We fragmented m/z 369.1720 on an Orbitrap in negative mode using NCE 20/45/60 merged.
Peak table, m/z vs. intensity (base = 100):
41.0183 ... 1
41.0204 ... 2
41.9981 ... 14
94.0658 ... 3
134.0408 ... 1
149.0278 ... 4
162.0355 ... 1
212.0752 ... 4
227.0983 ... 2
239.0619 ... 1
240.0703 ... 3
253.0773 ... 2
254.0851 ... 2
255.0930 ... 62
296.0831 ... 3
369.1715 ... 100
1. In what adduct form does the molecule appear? [M-H]-
2. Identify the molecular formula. C20H23FN4O2
3. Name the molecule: N-Desethyl Sunitinib
4. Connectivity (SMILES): c12cc(F)ccc1NC(=O)C2=Cc1[nH]c(C)c(C(=O)NCCNCC)c1C
